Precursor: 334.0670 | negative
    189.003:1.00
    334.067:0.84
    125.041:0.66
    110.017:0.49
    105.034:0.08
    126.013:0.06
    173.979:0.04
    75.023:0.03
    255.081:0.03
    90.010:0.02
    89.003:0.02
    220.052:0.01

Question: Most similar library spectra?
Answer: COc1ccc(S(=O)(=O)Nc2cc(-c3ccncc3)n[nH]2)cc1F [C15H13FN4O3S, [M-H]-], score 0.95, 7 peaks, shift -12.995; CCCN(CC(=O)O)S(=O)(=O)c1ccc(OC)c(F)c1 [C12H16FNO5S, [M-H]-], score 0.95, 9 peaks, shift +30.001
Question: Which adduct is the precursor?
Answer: [M-H]-
Question: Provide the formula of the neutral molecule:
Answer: C15H14FN3O3S
Question: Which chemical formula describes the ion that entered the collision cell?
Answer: C15H13FN3O3S-
Question: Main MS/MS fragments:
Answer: 189.003 C7H6FO3S-, 125.041 C7H6FO-, 105.034 C7H5O-, 75.023 C6H3-
Question: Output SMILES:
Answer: CNc1ccc(C#N)cc1NS(=O)(=O)c1ccc(OC)c(F)c1
Question: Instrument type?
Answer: Bruker timsTOF Pro 2
Question: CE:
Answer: stepped 20/40/60 eV
Question: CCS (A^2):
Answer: 174.6
